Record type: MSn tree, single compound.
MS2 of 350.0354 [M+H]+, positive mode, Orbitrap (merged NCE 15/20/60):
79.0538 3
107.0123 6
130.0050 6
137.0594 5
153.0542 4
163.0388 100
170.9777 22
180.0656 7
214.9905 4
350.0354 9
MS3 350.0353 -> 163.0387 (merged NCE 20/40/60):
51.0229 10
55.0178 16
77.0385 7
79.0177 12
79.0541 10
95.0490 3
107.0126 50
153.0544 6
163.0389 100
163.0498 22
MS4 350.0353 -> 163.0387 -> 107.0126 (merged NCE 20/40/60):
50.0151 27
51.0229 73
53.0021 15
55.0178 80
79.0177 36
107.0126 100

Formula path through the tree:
C15H13ClN3O3S+ -(C6H6ClN3S)-> C9H7O3+ -(C3H4O)-> C6H3O2+
Suggest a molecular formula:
C15H12ClN3O3S
Report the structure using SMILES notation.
C(=S)(NC(=O)c1ccc2c(c1)OCCO2)Nc1ccc(Cl)cn1
